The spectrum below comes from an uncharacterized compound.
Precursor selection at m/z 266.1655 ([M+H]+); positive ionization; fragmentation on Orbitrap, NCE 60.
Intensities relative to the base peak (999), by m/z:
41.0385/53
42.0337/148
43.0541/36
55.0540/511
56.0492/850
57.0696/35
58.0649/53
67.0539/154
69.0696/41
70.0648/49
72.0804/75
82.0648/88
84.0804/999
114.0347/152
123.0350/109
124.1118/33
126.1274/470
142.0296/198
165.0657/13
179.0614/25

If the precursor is [M+H]+, then M = 266.1655 - 1.0073 = 265.1582 Da.
We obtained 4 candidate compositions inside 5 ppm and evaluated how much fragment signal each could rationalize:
C17H19N3 +1.2 ppm, 88%
C7H17F2N9 +2.7 ppm, 76%
C14H20FN3O -3.1 ppm, 95%
C9H23N5O2S +3.7 ppm, 88%
C17H19N3 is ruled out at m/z 123.0350, a fragment that C14H20FN3O explains as C6H4FN2+.
C14H20FN3O accounts for the largest share of fragment intensity and is selected (-3.1 ppm, RDBE 6).
Major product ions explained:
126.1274 C8H16N+, loss of C6H5FN2O
123.0350 C6H4FN2+, loss of C8H17NO
84.0804 C5H10N+, loss of C9H11FN2O; tetrahydropyridinium (piperidine type)
67.0539 C5H7+, loss of C9H14FN3O
56.0492 C3H6N+, loss of C11H15FN2O
55.0540 C4H7+, loss of C10H14FN3O
42.0337 C2H4N+, loss of C12H17FN2O
Product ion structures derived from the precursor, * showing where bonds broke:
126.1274 *C1CCN(C(C)C)CC1
56.0492 *N(*)C(C)C
Solution: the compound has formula C14H20FN3O and SMILES CC(C)N1CCC(NC(=O)c2ccc(F)cn2)CC1.
